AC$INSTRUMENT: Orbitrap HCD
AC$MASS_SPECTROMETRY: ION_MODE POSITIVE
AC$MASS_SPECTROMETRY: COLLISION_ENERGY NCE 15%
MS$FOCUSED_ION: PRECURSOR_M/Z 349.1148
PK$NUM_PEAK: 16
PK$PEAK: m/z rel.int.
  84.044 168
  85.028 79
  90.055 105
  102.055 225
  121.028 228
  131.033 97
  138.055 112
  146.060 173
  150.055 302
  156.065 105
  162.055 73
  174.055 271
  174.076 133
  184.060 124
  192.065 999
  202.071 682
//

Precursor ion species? [M+H]+. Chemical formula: C15H16N4O6. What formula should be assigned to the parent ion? C15H17N4O6+. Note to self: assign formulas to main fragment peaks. 202.071 C8H12NO5+; 150.055 C8H8NO2+; 102.055 C4H8NO2+. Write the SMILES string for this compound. O=C(O)CCC(NC(=O)CCn1nnc2ccccc2c1=O)C(=O)O.
